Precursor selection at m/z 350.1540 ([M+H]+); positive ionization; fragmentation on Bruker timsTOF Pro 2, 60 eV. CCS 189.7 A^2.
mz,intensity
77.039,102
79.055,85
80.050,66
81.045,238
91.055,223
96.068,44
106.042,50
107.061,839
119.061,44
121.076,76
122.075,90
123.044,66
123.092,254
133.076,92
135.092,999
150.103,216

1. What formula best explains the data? C17H23N3O3S
2. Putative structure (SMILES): CCOc1ccc(S(=O)(=O)NCc2cnn3c2CCCC3)cc1C
